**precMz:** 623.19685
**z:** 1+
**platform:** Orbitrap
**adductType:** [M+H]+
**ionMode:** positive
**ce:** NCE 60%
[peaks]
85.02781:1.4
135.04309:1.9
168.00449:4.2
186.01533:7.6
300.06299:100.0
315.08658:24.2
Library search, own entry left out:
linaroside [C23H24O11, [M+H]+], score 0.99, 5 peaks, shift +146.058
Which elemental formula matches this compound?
C29H34O15
Assigned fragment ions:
315.08658 C17H15O6+; 300.06299 C16H12O6+; 186.01533 C7H6O6+
Natural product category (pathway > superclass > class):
Shikimates and Phenylpropanoids > Flavonoids
Elucidated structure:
COc1ccc(-c2cc(=O)c3c(O)c(OC)c(OC4OC(COC5OC(C)C(O)C(O)C5O)C(O)C(O)C4O)cc3o2)cc1
What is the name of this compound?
Pectolinarin
Documented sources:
Cirsium japonicum, Linaria vulgaris, Cirsium rhinoceros, Linaria japonica and 3 more
